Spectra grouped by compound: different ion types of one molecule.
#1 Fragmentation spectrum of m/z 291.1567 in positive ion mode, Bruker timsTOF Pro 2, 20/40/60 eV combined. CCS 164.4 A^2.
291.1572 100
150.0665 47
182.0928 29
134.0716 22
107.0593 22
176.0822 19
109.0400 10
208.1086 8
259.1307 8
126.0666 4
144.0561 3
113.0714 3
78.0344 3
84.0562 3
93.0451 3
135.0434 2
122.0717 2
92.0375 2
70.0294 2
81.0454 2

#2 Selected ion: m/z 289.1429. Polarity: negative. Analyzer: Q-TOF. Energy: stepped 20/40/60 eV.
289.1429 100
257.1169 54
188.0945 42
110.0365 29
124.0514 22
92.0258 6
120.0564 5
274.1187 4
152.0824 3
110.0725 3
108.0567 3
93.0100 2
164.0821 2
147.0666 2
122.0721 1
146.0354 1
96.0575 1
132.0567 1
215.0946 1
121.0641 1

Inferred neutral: 290.1494 from 291.1567 as [M+H]+; 290.1502 from 289.1429 as [M-H]-
FORMULA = C13H18N6O2
FRAGMENTS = from the [M-H]- precursor, 257.1169 C12H13N6O-, 124.0514 C5H6N3O-, 120.0564 C6H6N3-, 110.0365 C4H4N3O-, 92.0258 C4H2N3-
NAME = 4-methoxy-2-[(2S,4R)-4-methoxy-2-(3-methyl-1H-1,2,4-triazol-5-yl)pyrrolidin-1-yl]pyrimidine
SMILES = n1[nH]c(C2CC(OC)CN2c2nccc(OC)n2)nc1C
